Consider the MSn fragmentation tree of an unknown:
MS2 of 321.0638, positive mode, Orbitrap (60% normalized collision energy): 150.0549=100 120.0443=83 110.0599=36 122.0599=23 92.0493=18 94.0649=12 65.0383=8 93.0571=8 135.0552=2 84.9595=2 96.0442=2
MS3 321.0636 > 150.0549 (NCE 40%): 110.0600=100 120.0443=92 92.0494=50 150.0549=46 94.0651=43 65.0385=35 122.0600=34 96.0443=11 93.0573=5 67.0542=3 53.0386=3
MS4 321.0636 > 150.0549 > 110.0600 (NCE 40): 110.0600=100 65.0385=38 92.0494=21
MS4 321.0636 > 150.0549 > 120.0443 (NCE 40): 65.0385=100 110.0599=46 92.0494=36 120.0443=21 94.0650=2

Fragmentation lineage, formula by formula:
C15H14ClN2O4+ -(C7H6ClNO2)-> C8H8NO2+ -(C2O)-> C6H8NO+
C15H14ClN2O4+ -(C7H6ClNO2)-> C8H8NO2+ -(CH2O)-> C7H6NO+
1. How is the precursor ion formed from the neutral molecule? [M+H]+
2. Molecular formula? C15H13ClN2O4
3. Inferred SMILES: n1cccc(C(=O)OC)c1COc1ccc(Cl)cc1C(N)=O
